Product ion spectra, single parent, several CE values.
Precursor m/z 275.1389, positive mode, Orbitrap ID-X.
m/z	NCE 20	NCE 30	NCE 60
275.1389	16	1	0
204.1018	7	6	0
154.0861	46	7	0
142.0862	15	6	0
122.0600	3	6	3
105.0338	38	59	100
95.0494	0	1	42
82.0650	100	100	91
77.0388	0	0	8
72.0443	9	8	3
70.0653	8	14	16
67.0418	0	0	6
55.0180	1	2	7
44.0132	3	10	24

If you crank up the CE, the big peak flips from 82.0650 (C5H8N+) to 105.0338 (C7H5O+).
- Name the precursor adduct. [M+H]+
- Formula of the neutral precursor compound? C15H18N2O3
- Elucidated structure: CC1OC2(CCN(C(=O)c3ccccc3)CC2)NC1=O
